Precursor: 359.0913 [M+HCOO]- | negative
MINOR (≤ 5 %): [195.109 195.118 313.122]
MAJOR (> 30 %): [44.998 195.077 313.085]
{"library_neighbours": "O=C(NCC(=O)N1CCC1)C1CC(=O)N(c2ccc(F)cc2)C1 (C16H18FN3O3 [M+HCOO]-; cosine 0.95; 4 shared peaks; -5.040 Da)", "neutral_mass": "314.0936", "formula": "C13H18N2O5S", "fragments": "313.085 C13H17N2O5S-; 195.077 C9H11N2O3-", "neutral_losses": "CH2O2 (formic acid from the adduct) to 313.085", "smiles": "COc1cn(CC(=O)NC2CCS(=O)(=O)C2)c(C)cc1=O", "instrument": "Orbitrap ID-X", "collision_energy": "15% (normalized)"}
